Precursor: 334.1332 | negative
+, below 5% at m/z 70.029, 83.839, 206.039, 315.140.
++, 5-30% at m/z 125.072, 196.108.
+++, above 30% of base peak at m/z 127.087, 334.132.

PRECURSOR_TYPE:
[M-H]-
Exact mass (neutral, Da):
335.1401
Candidate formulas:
C17H22ClN3O2 (+1.3 ppm), C13H23FN3O4P (-1.6 ppm), C11H22F4N3O2P (+5.7 ppm), C8H23F2N7OS2 (+9.3 ppm); 48 CHNOPSFCl formulas within 10 ppm
What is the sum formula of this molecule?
C17H22ClN3O2
Precursor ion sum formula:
C17H21ClN3O2-
Fragment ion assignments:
196.108 C9H14N3O2-; 127.087 C6H11N2O-; 125.072 C6H9N2O-
Compound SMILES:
CCN1CCN(C(=O)NC2CC(c3ccc(Cl)cc3)C2)CC1=O
Which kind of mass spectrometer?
Bruker timsTOF Pro 2
Collision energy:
20/40/60 eV combined
CCS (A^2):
190.2
